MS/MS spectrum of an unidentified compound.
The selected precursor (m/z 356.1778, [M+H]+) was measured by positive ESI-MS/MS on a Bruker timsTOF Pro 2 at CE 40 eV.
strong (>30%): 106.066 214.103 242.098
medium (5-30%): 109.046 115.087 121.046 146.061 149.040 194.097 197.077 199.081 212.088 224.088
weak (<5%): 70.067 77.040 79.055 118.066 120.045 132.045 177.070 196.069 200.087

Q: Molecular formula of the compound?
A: C20H22FN3O2
Q: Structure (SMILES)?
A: NC(=O)C1CCCN1Cc1ccccc1NC(=O)Cc1cccc(F)c1
Q: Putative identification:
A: 1-({2-[2-(3-fluorophenyl)acetamido]phenyl}methyl)pyrrolidine-2-carboxamide
